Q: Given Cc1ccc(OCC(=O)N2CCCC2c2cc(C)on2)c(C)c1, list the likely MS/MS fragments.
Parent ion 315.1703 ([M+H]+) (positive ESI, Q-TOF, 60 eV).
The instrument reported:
strong [above 30% of base peak] at m/z 77.0393; 79.0551; 103.0553; 105.0707.
medium [5-30%] at m/z 70.0661; 91.0549; 93.0593; 94.0631; 95.0619; 122.0608; 123.0682; 123.0915; 133.0770; 134.0609; 151.0875.
